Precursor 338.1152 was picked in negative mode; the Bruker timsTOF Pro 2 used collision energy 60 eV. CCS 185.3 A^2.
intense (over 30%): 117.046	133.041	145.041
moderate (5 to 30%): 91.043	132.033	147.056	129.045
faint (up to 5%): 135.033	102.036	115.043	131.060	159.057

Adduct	[M-H]-
Formula	C18H17N3O4
Smiles	COC(=O)c1cccc(NCC(=O)N2CC(=O)Nc3ccccc32)c1
